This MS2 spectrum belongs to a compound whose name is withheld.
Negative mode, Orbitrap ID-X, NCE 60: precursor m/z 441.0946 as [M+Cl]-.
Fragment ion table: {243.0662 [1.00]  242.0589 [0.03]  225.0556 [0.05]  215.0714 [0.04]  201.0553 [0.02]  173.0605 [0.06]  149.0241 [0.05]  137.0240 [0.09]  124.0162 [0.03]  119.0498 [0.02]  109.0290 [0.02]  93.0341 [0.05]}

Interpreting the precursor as [M+Cl]- gives M = 441.0946 - 34.9694, i.e. 406.1252 Da.
5 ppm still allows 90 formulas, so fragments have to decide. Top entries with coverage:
C19H17F3N4O3 -0.2 ppm, 100%
C17H14N10O3 +0.4 ppm, 100%
C20H22O9 -2.9 ppm, 100%
Tied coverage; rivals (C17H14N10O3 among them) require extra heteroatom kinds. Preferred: C20H22O9, -2.9 ppm, RDBE 10.
So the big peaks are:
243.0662 C14H11O4-, loss of C6H11ClO5
225.0556 C14H9O3-, loss of C6H13ClO6
215.0714 C13H11O3-, loss of C7H11ClO6
149.0241 C8H5O3-, loss of C12H17ClO6
137.0240 C7H5O3-, loss of C13H17ClO6
93.0341 C6H5O-, loss of C14H17ClO8
Likely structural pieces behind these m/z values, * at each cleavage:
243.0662 *Oc1c(O)cc(O)cc1C=Cc1ccc(O)cc1
225.0556 *c1c(O)cc(O)cc1C=Cc1ccc(O)cc1
149.0241 *C=Cc1cc(O)cc(O)c1O*
93.0341 *c1ccc(O)cc1
Structural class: Stilbenes / Stilbene glycosides
Name: tetrahydroxyl diphenylethylene-2-o-glucoside; Formula: C20H22O9; SMILES: OCC1OC(Oc2c(O)cc(O)cc2C=Cc2ccc(O)cc2)C(O)C(O)C1O
